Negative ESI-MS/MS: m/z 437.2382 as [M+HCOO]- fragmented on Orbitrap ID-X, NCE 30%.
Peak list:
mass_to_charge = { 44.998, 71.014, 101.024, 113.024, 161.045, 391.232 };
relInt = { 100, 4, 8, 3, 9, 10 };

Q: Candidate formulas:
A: C18H31F3N4O2 (+0.2 ppm), C16H36N6OS2 (+2.0 ppm), C21H33FN4S (-2.5 ppm), C19H36O8 (-2.6 ppm); 23 CHNOPSFCl formulas within 5 ppm
Q: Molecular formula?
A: C19H36O8
Q: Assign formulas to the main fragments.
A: 391.232 C19H35O8-, 161.045 C6H9O5-, 44.998 CHO2-
Q: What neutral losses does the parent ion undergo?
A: CH2O2 (formic acid from the adduct) to 391.232
Q: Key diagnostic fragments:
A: 113.024 = hexuronic-acid or hexose ring fragment
Q: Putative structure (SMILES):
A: C1(CO)OC(OCC2CC(O)CC(C)(C)C2CCC(C)O)C(O)C(O)C1O
